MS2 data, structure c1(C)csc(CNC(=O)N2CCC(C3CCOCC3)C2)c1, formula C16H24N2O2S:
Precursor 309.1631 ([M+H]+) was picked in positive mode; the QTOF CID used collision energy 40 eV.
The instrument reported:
(67.055,48), (77.039,48)
(79.055,80), (91.055,46)
(93.070,168), (95.086,168)
(107.086,48), (109.102,95)
(110.097,91), (111.027,1000)
(119.086,71), (121.102,101)
(136.113,70), (137.097,44)
(138.093,43), (152.107,152)
(154.123,78), (156.139,51)
(164.107,108), (182.118,624)
